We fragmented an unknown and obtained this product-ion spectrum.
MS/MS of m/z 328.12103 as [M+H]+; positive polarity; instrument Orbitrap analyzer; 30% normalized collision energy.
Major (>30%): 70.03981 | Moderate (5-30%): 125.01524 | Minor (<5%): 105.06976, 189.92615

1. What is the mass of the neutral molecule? 327.1138
2. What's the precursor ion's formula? C18H19ClN3O+
3. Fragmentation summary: 125.01524 C7H6Cl+; 70.03981 C2H4N3+
4. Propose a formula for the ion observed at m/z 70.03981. C2H4N3+
5. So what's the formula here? C18H18ClN3O
6. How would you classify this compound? Linear 1,3-diarylpropanoids
7. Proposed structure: CC(O)(c1ccccc1)C(Cc1ccc(Cl)cc1)n1cncn1
8. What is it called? Brassinazole
